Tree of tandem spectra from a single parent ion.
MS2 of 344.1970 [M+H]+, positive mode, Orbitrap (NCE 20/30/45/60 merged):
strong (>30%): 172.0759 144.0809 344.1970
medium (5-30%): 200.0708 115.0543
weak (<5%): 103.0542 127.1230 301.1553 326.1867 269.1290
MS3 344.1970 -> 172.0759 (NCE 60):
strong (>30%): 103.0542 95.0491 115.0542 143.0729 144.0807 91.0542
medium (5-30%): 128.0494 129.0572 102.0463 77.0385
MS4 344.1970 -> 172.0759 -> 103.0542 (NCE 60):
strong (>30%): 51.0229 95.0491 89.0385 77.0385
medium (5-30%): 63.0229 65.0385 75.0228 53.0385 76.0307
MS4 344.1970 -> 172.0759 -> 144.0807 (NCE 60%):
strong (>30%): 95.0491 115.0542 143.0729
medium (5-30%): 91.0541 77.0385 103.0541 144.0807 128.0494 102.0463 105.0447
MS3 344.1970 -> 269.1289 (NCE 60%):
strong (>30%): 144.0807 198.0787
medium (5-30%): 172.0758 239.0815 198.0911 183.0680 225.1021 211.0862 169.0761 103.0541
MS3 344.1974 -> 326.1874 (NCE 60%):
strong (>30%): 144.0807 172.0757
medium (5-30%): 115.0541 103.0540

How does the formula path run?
C19H26N3O3+ -(C8H16N2O2)-> C11H10NO+ -(CO)-> C10H10N+
C19H26N3O3+ -(C3H9NO)-> C16H17N2O2+
C19H26N3O3+ -(H2O)-> C19H24N3O2+
Formula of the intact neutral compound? C19H25N3O3
Connectivity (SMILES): Cc1c(C(=O)N2CCN(CC(C)O)CC2)c2ccccc2n(C)c1=O
